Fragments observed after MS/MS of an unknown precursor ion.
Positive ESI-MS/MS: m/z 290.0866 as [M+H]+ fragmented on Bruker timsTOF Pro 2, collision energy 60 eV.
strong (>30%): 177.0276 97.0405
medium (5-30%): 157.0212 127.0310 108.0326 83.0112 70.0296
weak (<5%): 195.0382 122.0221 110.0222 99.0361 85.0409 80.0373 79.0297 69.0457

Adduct [M+H]+ -> M = 290.0866 - 1.0073 = 289.0793 Da
Exam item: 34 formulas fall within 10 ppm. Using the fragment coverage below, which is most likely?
C11H14F2N3O2P +0.5 ppm, 100%
C10H10F3N5O2 +2.3 ppm, 100%
C13H9F2N5O +6.3 ppm, 100%
Fragment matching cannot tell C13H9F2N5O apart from C10H10F3N5O2; the correct formula is C10H10F3N5O2 (+2.3 ppm, RDBE 7).
Fragment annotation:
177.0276 C6H4F3N2O+, loss of C4H7N3O
157.0212 C6H3F2N2O+, loss of C4H8FN3O
83.0112 C2H2F3+, loss of C8H9N5O2
80.0373 C4H4N2+, loss of C6H7F3N3O2
Substructures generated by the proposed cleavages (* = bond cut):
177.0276 *C(=O)c1ccn(CC(F)(F)F)n1
83.0112 *CC(F)(F)F
80.0373 *Cn1ccc(*)n1
Compound: O=C(NCc1c[nH]c(=O)[nH]1)c1ccn(CC(F)(F)F)n1; Formula: C10H10F3N5O2
